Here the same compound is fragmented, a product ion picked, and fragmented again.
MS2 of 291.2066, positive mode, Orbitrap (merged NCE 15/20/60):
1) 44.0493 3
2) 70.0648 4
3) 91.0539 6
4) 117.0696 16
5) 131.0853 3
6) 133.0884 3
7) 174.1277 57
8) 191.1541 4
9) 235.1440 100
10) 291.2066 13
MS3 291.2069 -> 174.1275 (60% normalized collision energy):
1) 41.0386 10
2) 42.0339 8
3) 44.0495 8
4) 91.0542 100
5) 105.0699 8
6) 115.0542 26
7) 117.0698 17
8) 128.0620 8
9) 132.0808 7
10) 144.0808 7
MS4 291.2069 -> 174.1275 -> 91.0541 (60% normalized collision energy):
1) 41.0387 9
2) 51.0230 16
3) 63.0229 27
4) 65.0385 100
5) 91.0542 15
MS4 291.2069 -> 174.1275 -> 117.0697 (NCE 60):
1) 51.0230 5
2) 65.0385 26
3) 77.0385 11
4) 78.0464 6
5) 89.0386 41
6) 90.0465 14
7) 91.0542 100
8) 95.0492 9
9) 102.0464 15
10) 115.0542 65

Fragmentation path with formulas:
C17H27N2O2+ -(C5H11NO2)-> C12H16N+ -(C5H9N)-> C7H7+
C17H27N2O2+ -(C5H11NO2)-> C12H16N+ -(C3H7N)-> C9H9+
1. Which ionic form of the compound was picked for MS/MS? [M+H]+
2. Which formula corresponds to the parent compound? C17H26N2O2
3. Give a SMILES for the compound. O=C(NC1CC(c2ccccc2)CN(C)C1)OC(C)(C)C
